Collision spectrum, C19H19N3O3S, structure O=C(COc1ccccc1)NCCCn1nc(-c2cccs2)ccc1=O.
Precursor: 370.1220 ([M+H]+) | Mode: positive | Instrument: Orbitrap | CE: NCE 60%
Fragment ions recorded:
m/z 42.034;79 [C2H4N+]|43.042;43 [C2H5N+]|99.068;999 [C5H9NO+]|107.049;321 [C7H7O+]|144.081;91 [C10H10N+]|158.047;62|163.032;125 [C8H7N2S+]|164.016;51|179.027;34 [C8H7N2OS+]|191.027;672 [C9H7N2OS+]|192.102;135 [C11H14NO2+]|219.059;395 [C11H11N2OS+].
